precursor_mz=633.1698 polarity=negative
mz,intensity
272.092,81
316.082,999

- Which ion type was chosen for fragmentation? [2M-H]-
- MolecularFormula: C16H15NO6
- Give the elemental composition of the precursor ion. C32H29N2O12-
- Connectivity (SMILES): O=C(Cc1ccc2c(c1)OCCO2)NCc1ccc(C(=O)O)o1
- Assigned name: 5-{[2-(2,3-dihydro-1,4-benzodioxin-6-yl)acetamido]methyl}furan-2-carboxylic acid
- Which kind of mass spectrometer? Bruker timsTOF Pro 2
- Which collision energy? 20 eV
- CCS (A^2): 246.5
